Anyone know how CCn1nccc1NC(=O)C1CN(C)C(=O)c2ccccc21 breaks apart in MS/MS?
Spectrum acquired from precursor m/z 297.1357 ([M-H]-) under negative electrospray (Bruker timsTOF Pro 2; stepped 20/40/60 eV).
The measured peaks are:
77.040 3 C6H5-
103.056 31 C8H7-
158.062 14 C10H8NO-
160.077 100 C10H10NO-
297.136 18 C16H17N4O2-
